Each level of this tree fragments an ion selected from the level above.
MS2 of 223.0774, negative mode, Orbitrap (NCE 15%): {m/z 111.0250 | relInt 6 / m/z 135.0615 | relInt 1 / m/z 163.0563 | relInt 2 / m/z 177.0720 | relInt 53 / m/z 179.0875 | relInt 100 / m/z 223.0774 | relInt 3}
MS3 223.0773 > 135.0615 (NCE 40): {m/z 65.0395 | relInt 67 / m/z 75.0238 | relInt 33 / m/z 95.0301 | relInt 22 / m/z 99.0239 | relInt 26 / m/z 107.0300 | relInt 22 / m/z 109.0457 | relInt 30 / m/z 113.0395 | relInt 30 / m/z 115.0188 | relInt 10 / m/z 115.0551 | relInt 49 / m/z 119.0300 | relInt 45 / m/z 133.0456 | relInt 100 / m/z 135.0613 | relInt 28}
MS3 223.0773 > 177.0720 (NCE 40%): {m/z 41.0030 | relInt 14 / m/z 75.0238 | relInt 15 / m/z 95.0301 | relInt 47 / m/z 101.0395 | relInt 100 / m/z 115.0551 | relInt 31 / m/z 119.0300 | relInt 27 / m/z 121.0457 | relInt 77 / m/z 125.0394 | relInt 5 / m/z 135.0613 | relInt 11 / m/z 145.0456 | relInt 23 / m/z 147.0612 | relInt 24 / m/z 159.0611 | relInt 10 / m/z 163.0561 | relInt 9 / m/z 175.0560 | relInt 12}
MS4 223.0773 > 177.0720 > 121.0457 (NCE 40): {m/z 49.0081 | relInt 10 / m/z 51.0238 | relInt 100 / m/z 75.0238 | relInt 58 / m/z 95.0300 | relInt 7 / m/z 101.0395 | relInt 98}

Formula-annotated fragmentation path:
C12H12FO3- -(C3H4O3)-> C9H8F-
C12H12FO3- -(CH2O2)-> C11H10FO- -(C3H4O)-> C8H6F-
{"adduct": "[M-H]-", "formula": "C12H13FO3", "smiles": "O=C(O)C1(c2cccc(F)c2)CCOCC1"}
